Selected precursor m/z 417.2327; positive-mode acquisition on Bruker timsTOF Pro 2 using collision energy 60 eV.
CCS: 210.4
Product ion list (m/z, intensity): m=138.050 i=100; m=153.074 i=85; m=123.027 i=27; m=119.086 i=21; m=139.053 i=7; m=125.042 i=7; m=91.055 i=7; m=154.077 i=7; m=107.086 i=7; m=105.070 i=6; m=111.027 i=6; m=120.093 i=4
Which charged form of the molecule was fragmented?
[M+H]+
Chemical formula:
C22H32N4O2S
Structure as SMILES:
CC(C)(C)c1ccc(CN2CCCC(n3ncc(N4CCOCC4)cc3=O)C2)s1
